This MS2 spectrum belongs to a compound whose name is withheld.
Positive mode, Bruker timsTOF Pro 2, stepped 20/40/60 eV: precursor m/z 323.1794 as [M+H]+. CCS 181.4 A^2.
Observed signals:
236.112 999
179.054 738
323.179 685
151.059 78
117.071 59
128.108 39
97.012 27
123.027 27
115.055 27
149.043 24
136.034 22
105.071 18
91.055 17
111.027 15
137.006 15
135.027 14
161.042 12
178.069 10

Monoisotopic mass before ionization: 322.1715. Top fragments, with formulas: 236.112 C13H18NOS+; 179.054 C10H11OS+; 151.059 C9H11S+; 128.108 C7H14NO+. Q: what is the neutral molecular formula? C17H26N2O2S. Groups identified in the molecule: amide, tertiary amine, morpholine, thiophene. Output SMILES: CC1CCc2c(C(=O)NC(C)CN3CCOCC3)csc2C1.
